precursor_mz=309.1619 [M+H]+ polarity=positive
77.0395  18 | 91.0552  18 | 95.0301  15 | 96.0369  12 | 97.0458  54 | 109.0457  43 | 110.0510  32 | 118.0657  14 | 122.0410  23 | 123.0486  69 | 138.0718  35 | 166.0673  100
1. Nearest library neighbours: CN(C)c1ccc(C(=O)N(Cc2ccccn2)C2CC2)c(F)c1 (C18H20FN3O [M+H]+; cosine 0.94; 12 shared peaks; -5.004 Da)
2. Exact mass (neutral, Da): 308.1536
3. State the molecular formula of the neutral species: C16H21FN2O3
4. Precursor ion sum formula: C16H22FN2O3+
5. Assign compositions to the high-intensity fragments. 166.0673 C9H9FNO+; 138.0718 C8H9FN+; 123.0486 C7H6FN+; 109.0457 C7H6F+; 97.0458 C6H6F+
6. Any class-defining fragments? 109.0457 = fluorobenzyl
7. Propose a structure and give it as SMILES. CCN1CC(COC(=O)c2ccc(N(C)C)cc2F)CC1=O
8. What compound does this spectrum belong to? (1-ethyl-5-oxopyrrolidin-3-yl)methyl 4-(dimethylamino)-2-fluorobenzoate
9. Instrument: Bruker timsTOF Pro 2
10. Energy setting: 60 eV
11. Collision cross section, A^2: 171.3
